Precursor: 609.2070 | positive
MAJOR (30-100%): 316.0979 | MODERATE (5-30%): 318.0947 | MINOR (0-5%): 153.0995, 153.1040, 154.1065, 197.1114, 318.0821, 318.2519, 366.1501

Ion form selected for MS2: [2M+Na]+. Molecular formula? C15H19NO3S. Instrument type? Bruker timsTOF Pro 2. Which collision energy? 40 eV. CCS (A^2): 242.9.
